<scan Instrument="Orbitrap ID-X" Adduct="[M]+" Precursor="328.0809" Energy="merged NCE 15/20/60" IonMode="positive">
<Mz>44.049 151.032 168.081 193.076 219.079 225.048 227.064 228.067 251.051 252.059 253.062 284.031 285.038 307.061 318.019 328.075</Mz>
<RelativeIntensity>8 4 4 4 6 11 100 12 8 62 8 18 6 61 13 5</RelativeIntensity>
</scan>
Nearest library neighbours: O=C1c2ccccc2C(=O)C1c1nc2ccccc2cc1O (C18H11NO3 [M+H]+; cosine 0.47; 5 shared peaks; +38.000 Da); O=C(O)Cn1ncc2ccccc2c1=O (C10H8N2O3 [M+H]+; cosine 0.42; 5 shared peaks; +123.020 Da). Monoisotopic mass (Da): 328.0816. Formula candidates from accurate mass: C16H16N4S2 (-0.6 ppm), C12H13FN4O6 (-1.4 ppm), C17H22Cl2S (-1.5 ppm), C16H8N8O (-2.0 ppm), C13H17N2O6P (-3.0 ppm); 41 CHNOPSFCl formulas within 5 ppm. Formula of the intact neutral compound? C16H16N4S2. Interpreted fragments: 285.038 C14H11N3S2+, 284.031 C14H10N3S2+, 44.049 C2H6N+. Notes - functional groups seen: tertiary amine, aniline nitrogen, benzene ring, thiophene, pyrimidine. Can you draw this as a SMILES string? CN1CCc2c(sc3nc(=S)[nH]c(Nc4ccccc4)c23)C1.
